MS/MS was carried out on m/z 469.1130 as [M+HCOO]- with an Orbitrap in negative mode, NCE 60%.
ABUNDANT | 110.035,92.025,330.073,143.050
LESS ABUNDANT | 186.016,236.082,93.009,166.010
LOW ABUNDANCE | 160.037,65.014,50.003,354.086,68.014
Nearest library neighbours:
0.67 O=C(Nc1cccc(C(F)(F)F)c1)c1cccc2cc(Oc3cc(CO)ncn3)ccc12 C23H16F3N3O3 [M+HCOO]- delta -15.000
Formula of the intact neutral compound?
C22H15F3N4O2
Functional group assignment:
amide, benzene ring, pyrimidine, trifluoromethyl
2D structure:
Nc1nccc(Oc2ccc3c(C(=O)Nc4cccc(C(F)(F)F)c4)cccc3c2)n1
